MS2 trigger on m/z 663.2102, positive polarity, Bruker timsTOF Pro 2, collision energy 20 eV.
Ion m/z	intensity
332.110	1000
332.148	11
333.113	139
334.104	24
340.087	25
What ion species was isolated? [2M+H]+. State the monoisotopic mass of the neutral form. 331.1024. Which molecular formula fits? C13H21N3O3S2. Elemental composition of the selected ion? C26H43N6O6S4+.
